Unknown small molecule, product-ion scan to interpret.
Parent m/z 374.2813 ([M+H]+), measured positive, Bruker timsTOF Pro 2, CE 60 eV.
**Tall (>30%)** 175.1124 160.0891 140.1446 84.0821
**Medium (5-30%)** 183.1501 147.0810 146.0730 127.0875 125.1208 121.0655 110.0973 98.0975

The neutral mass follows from [M+H]+ as 374.2813 - 1.0073 = 373.2740 Da.
Entry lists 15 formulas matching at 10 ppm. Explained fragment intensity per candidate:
C22H35N3O2 +2.9 ppm, 100%
C17H33F2N7 -6.8 ppm, 79%
C15H32FN9O +7.1 ppm, 83%
C22H35N3O2 was retained as the molecular formula: +2.9 ppm, RDBE 7, best fragment agreement.
Key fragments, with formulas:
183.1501 C10H19N2O+, loss of C12H17NO
175.1124 C12H15O+, loss of C10H21N3O
147.0810 C10H11O+, loss of C12H25N3O
140.1446 C9H18N+, loss of C13H18N2O2
121.0655 C8H9O+, loss of C14H27N3O
98.0975 C6H12N+, loss of C16H24N2O2
84.0821 C5H10N+, loss of C17H26N2O2; tetrahydropyridinium (piperidine type)
We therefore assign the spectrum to COc1ccc2c(c1)CCCC2CNC(=O)NC1CCN(CC(C)C)CC1, a compound of formula C22H35N3O2.
